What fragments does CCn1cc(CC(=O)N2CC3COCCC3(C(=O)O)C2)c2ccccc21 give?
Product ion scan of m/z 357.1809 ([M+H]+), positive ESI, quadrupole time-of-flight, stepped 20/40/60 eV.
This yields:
Medium (5-30%): 126.093 130.065 143.073 172.097
Strong (above 30% of base peak): 158.097 357.182
